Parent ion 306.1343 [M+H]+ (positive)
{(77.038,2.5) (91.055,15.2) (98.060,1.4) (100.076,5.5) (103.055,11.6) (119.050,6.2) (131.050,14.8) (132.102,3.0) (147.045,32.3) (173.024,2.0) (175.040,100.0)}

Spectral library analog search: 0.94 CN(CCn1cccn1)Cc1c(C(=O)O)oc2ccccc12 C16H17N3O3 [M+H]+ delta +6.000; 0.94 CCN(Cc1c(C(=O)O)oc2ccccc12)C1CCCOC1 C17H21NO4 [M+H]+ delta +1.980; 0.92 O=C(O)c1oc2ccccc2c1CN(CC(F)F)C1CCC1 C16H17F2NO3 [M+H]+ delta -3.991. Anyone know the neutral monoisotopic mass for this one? 305.1263. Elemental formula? C16H19NO5. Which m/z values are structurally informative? 100.076 = methylene-morpholinium, 77.038 = phenyl. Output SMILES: COCC1COCCN1Cc1c(C(=O)O)oc2ccccc12. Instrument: Bruker timsTOF Pro 2. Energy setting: 40 eV. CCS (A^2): 165.2.
